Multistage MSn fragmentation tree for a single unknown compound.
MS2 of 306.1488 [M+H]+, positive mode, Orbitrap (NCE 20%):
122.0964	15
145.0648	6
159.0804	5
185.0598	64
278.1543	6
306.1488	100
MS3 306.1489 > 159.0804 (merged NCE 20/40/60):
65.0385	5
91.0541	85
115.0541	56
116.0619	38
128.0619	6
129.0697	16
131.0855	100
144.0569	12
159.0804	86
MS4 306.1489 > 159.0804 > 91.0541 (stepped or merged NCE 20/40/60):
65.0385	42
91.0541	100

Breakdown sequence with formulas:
C20H20NO2+ -(C9H9NO)-> C11H11O+ -(C4H4O)-> C7H7+
What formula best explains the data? C20H19NO2
What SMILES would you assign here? Cc1ccc(C)c(NC(=O)C2=Cc3ccc(C)cc3OC=C2)c1
